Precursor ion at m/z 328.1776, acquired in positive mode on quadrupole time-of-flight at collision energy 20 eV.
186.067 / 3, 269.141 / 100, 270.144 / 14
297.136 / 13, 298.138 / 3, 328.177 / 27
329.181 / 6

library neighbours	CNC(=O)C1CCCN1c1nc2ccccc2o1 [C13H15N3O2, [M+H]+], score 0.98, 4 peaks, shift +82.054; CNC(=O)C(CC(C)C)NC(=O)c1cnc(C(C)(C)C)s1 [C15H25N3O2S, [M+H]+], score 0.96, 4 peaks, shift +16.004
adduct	[M+H]+
formula	C17H21N5O2
fragments	297.136 C16H17N4O2+, 269.141 C15H17N4O+
smiles	CNC(=O)C1(NC(=O)c2cncc(-c3cnn(C)c3)c2)CCCC1
